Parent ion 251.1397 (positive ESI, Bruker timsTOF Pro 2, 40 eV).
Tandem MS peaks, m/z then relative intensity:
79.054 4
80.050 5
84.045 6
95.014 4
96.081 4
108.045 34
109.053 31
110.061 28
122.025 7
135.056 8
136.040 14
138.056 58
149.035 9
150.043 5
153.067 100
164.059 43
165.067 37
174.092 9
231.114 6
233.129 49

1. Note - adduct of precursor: [M+H]+
2. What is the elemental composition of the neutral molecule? C13H18N2O3
3. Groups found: amide, alcohol, pyridine
4. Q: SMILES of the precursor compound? Cn1cc(C(=O)NCC2(O)CCCC2)ccc1=O
5. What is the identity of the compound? N-[(1-hydroxycyclopentyl)methyl]-1-methyl-6-oxo-1,6-dihydropyridine-3-carboxamide
